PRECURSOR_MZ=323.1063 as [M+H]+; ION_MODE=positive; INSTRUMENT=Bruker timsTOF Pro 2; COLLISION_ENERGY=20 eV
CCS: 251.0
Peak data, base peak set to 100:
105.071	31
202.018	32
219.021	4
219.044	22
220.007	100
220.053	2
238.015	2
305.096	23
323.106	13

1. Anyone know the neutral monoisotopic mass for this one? 322.0987
2. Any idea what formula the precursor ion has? C15H19N2O4S+
3. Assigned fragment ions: 305.096 C15H17N2O3S+, 202.018 C7H8NO4S+, 105.071 C8H9+
4. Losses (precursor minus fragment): H2O (water) to 305.096
5. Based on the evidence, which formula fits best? C15H18N2O4S
6. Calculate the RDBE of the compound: 8
7. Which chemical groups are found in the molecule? amide, sulfone, benzene ring
8. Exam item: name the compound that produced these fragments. 2-[(5-methyl-1,2-oxazol-3-yl)methanesulfonyl]-N-(1-phenylethyl)acetamide
9. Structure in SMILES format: C(=O)(CS(=O)(=O)Cc1cc(C)on1)NC(C)c1ccccc1
